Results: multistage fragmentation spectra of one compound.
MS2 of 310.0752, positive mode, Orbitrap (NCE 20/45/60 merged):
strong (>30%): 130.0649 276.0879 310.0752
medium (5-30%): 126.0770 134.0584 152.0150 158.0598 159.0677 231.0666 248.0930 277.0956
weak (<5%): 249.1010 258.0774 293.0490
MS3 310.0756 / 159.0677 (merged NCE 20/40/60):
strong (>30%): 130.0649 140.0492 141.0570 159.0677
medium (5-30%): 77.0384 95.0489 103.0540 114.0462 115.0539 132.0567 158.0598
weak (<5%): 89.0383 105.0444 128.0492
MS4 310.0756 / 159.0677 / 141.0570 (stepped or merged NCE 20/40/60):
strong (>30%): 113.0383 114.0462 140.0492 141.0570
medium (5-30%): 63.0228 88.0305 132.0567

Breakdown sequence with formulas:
C15H12N5OS+, minus C5H3N4S gives C10H9NO+, minus H2O gives C10H7N+
What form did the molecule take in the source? [M+H]+
Give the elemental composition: C15H11N5OS
Please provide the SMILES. Oc1cc(CSc2ncnc3nc[nH]c23)c2ccccc2n1
